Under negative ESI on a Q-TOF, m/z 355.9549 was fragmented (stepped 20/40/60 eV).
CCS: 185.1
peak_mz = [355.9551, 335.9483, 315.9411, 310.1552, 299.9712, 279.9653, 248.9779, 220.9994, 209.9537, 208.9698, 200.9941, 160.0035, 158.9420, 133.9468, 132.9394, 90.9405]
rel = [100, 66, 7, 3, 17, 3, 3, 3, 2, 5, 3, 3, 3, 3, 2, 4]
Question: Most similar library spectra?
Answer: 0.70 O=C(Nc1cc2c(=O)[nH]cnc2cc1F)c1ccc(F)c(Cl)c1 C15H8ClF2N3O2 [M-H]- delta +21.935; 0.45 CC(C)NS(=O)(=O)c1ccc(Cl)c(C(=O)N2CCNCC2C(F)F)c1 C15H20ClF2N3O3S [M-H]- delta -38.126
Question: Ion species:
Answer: [M-H]-
Question: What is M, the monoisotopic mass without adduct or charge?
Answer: 356.9620
Question: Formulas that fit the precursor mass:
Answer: C11H5FN3O6PS (+0.3 ppm), C10H7ClF3N3O2S2 (+0.4 ppm), C11H2F6NO4P (-1.1 ppm), C11H8N3O5PS2 (-5.9 ppm), C10H4ClF4N3O3S (+6.7 ppm); 94 CHNOPSFCl formulas within 10 ppm
Question: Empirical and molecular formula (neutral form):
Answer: C10H7ClF3N3O2S2
Question: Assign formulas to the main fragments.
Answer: 335.9483 C10H5ClF2N3O2S2-; 315.9411 C10H4ClFN3O2S2-; 299.9712 C10H4F2N3O2S2-
Question: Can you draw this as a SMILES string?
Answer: Cc1csc(C(NC(=O)c2snc(O)c2Cl)C(F)(F)F)n1
Question: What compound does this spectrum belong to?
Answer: 4-chloro-3-hydroxy-N-[2,2,2-trifluoro-1-(4-methyl-1,3-thiazol-2-yl)ethyl]-1,2-thiazole-5-carboxamide
